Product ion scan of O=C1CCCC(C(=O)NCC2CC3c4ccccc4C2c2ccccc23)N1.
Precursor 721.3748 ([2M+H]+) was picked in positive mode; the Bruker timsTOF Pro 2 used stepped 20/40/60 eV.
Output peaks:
(98.0609,4)  (219.1176,6)  (236.1444,14)  (361.1921,100)  (721.3806,4)
